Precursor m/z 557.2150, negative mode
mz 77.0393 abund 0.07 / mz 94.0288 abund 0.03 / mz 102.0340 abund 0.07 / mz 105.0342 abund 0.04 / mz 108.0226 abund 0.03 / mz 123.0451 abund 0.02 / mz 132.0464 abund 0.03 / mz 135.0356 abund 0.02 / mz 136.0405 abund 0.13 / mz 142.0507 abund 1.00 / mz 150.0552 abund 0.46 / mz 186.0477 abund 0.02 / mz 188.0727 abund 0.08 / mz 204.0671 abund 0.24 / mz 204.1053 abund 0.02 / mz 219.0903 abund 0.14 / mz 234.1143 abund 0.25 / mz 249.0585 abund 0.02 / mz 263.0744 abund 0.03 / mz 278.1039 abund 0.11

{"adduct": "[2M-H]-", "formula": "C14H17NO5", "smiles": "COc1cccc(CNC(=O)C2CC2C(=O)O)c1OC", "instrument": "Bruker timsTOF Pro 2", "collision_energy": "60 eV", "ccs": "227.6"}
